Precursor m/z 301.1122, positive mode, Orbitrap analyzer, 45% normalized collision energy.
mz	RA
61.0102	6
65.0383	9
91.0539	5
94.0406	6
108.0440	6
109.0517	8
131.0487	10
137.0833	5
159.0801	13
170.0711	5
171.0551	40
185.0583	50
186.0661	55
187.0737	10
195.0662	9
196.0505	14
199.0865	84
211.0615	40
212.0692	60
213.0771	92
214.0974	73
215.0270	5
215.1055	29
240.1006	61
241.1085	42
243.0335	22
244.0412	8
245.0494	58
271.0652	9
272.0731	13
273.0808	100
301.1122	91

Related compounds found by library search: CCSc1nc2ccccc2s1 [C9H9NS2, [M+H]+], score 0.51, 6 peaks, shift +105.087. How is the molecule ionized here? [M+H]+. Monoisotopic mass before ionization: 300.1045. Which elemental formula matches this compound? C15H16N4OS. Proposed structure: CCOc1ccc(-c2ccc3nnc(SCC)n3n2)cc1.
